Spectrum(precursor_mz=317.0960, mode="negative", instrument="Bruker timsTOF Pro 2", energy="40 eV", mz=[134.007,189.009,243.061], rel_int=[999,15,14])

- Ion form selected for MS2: [M-H]-
- Which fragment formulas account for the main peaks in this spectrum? 134.007 C7H4NS-
- Which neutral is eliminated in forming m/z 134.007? C9H13NO3
- What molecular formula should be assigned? C16H18N2O3S
- DBE: 9
- Structure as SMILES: O=C(O)CCC1CCCCN1C(=O)c1cnc2ccsc2c1
